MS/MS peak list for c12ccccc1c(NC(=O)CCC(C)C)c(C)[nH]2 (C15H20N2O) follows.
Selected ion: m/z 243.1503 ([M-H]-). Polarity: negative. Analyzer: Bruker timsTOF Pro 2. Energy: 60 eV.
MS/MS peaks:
102.035:100 117.046:8 129.045:5 130.065:5 154.051:7 157.041:6 167.058:9
